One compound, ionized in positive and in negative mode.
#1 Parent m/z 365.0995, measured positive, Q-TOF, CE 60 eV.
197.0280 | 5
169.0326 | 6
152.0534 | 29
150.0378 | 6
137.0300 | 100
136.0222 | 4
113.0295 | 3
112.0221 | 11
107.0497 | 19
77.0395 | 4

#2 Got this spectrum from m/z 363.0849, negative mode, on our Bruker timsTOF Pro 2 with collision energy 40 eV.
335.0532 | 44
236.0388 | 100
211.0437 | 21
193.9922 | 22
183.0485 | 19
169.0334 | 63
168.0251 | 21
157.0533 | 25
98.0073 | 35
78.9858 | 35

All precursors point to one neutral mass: 364.0922 from 365.0995 as [M+H]+; 364.0922 from 363.0849 as [M-H]-.
Which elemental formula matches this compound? C17H20N2O3S2. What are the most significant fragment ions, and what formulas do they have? from the [M-H]- precursor, 335.0532 C15H15N2O3S2-, 236.0388 C11H10NO3S-, 169.0334 C8H9O2S-, 98.0073 C4H4NS-, 78.9858 CH3O2S-. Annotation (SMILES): Cc1csc(C2(NC(=O)c3cc(S(C)(=O)=O)ccc3C)CCC2)n1.
